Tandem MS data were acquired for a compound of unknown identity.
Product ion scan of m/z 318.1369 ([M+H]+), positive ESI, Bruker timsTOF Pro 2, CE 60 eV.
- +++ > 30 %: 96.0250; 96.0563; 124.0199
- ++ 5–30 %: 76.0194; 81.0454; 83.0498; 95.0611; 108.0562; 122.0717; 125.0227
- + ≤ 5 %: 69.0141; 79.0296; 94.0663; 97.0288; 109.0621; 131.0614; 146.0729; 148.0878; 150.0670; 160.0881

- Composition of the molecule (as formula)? C15H16FN5O2
- Structure, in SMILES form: O=C(NC1CCOCC1Nc1ccncn1)c1ccncc1F
- Annotated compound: 3-fluoro-N-[(3S,4S)-3-[(pyrimidin-4-yl)amino]oxan-4-yl]pyridine-4-carboxamide
